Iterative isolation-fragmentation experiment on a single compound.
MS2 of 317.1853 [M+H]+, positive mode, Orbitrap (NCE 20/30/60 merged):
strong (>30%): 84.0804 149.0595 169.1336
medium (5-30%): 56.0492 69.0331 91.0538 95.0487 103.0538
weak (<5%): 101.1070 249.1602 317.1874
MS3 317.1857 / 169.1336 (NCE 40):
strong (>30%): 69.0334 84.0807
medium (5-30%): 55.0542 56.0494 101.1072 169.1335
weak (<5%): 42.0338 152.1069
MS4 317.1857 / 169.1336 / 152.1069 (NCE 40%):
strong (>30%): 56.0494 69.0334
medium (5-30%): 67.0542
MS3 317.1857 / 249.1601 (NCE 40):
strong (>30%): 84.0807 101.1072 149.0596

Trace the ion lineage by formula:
C18H25N2O3+, minus C9H8O2 gives C9H17N2O+, minus H3N gives C9H14NO+
C18H25N2O3+, minus C4H4O gives C14H21N2O2+
Formula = C18H24N2O3
Smiles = C(=O)(NC1CCN(C(=O)c2cc(CC)ccc2O)CC1)C1CC1
